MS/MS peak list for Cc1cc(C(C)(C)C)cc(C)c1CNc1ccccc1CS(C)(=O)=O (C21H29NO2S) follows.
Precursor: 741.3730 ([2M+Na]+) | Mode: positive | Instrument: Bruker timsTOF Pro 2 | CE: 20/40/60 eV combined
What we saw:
118.066	13	C8H8N+
224.144	4
302.189	43	C20H25NNa+
382.182	100	C21H29NNaO2S+
